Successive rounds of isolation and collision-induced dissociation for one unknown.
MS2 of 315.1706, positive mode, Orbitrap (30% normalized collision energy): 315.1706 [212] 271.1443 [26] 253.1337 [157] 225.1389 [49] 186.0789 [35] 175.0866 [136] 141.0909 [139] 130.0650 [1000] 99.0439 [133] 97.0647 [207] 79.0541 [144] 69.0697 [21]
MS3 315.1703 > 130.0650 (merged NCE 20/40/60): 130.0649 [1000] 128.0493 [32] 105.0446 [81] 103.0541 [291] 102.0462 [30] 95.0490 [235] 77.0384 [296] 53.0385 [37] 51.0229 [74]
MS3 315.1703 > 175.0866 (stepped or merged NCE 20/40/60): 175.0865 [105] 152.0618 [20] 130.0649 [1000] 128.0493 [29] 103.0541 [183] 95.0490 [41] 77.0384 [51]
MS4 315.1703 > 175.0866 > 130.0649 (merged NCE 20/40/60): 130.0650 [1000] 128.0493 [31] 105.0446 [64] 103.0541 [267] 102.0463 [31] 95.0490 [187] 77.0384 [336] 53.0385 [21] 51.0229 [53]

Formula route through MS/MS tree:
C18H23N2O3+ -(C9H15NO3)-> C9H8N+
C18H23N2O3+ -(C8H12O2)-> C10H11N2O+ -(CH3NO)-> C9H8N+
Adduct: [M+H]+
Formula: C18H22N2O3
Smiles: O=C(Cn1ccc2ccccc21)NC1CCC2OCCOC2C1
